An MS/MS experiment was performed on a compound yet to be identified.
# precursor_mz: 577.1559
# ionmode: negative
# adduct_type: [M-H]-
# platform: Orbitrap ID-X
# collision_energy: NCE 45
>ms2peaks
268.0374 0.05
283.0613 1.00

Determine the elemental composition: C27H30O14
Please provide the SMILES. COc1cc(OC2OC(COC3OCC(O)C(O)C3O)C(O)C(O)C2O)c2c(=O)cc(-c3ccc(O)cc3)oc2c1
Which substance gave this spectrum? Yuankanin
What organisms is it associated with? Daphne pedunculata, Daphne gnidium, Daphne feddei and 2 more
